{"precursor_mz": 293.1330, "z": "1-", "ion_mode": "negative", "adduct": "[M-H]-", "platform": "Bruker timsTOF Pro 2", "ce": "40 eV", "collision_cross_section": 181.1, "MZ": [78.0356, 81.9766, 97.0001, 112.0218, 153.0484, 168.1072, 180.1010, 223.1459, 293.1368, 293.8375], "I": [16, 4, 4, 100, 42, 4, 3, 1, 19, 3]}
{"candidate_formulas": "C15H22N2O2S (+0.3 ppm), C23H18 (-2.0 ppm), C13H24FO4P (+2.2 ppm), C11H22N2O7 (-8.2 ppm), C17H20F2O2 (-9.7 ppm); 26 CHNOPSFCl formulas within 10 ppm", "formula": "C15H22N2O2S", "fragments": "180.1010 C10H14NO2-; 153.0484 C7H9N2S-; 112.0218 C5H6NS-; 97.0001 C4H3NS-; 78.0356 C5H4N-", "smiles": "Cc1nc(CN2CC(C(=O)O)C3(CCCC3)C2)sc1C", "name": "2-[(4,5-dimethyl-1,3-thiazol-2-yl)methyl]-2-azaspiro[4.4]nonane-4-carboxylic acid"}
